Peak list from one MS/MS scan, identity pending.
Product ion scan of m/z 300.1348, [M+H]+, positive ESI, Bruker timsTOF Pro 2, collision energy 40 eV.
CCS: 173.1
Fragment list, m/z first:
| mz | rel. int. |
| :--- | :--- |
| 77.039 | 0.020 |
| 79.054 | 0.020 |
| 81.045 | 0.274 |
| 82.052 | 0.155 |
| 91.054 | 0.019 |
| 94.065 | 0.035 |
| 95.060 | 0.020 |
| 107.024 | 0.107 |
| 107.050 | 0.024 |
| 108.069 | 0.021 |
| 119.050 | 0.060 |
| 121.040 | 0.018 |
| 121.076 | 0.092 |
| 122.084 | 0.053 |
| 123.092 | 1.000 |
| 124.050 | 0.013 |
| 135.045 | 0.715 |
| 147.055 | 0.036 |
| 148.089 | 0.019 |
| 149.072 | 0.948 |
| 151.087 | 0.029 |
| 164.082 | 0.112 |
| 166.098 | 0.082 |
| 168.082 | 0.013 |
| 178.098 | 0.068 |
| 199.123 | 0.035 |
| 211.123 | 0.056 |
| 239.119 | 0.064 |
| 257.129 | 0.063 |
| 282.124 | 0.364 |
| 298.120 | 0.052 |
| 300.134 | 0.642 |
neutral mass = 299.1270
precursor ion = C16H18N3O3+
formula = C16H17N3O3
name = 3-[({5H,6H,7H,8H-imidazo[1,2-a]pyridin-3-yl}formamido)methyl]benzoic acid
smiles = O=C(O)c1cccc(CNC(=O)c2cnc3n2CCCC3)c1
